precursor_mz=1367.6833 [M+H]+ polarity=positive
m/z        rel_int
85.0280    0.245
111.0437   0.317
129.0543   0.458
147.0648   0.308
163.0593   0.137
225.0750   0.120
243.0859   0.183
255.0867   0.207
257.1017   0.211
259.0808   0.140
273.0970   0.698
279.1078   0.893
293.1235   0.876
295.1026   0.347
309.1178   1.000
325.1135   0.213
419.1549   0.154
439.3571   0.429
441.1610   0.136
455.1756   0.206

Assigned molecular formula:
C65H106O30
Can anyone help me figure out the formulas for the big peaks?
309.1178 C12H21O9+, 293.1235 C12H21O8+, 279.1078 C11H19O8+
What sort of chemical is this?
Lipids and lipid-like molecules / Prenol lipids
Pathway/superclass/class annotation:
Terpenoids / Triterpenoids
Best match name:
Hederacolchiside E
Give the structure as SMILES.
C1=C2C3CC(C)(C)CCC3(C(=O)OC3OC(COC4OC(CO)C(OC5OC(C)C(O)C(O)C5O)C(O)C4O)C(O)C(O)C3O)CCC2(C)C2(C)CCC3C(C)(C)C(OC4OCC(OC5OC(CO)C(O)C(O)C5O)C(O)C4OC4OC(C)C(O)C(O)C4O)CCC3(C)C2C1
Taxa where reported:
Hedera colchica
Which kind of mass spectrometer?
Orbitrap ID-X
Energy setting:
NCE 15%
